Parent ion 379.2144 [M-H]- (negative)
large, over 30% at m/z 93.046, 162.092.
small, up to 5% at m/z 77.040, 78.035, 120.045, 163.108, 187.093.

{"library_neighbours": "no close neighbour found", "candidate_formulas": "C22H28N4O2 (+1.2 ppm), C14H32N6O4S (+2.9 ppm), C27H28N2 (-9.4 ppm); 43 CHNOPSFCl formulas within 10 ppm", "formula": "C22H28N4O2", "fragments": "162.092 C10H12NO-; 93.046 C5H5N2-; 78.035 C5H4N-", "smiles": "CC(C)NC(=O)c1ccc(C(=O)NCC2CCN(c3ccncc3)CC2)cc1", "instrument": "Bruker timsTOF Pro 2", "collision_energy": "60 eV", "ccs": "212.4"}
